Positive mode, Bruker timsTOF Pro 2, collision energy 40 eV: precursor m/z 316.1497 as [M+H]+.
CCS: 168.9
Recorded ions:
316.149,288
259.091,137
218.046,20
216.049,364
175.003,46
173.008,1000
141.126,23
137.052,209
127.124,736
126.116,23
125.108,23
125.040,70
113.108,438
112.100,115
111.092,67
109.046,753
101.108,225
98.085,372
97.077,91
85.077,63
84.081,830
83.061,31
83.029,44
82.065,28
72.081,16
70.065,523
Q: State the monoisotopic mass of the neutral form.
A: 315.1417
Q: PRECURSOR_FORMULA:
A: C14H23FN3O2S+
Q: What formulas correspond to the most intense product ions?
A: 173.008 C7H6FO2S+, 109.046 C7H6F+, 84.081 C5H10N+
Q: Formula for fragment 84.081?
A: C5H10N+
Q: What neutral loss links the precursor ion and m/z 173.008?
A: C7H17N3
Q: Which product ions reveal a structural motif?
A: 109.046 = fluorobenzyl
Q: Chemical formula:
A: C14H22FN3O2S
Q: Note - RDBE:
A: 5
Q: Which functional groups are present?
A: tertiary amine, sulfonamide, benzene ring, piperazine, aryl fluoride
Q: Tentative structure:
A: Cc1cccc(F)c1S(=O)(=O)NCCN1CCN(C)CC1
